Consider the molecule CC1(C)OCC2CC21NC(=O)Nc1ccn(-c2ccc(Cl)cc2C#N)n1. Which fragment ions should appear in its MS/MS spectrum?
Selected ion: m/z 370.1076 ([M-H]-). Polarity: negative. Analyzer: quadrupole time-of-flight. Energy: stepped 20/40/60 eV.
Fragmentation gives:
151.0071[7]
166.0178[3]
190.0183[9] [C9H5ClN3-]
200.0026[2] [C10H3ClN3-]
217.0292[100]
370.1070[18] [C18H17ClN5O2-]
